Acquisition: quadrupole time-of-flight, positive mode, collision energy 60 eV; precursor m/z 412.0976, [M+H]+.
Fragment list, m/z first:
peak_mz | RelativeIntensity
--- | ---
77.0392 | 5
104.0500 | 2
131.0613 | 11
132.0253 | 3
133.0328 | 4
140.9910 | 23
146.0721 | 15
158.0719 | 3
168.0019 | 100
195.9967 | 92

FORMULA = C20H15ClFN5O2
SMILES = Cc1onc(-c2c(F)cccc2Cl)c1C(=O)NCc1nncn1-c1ccccc1
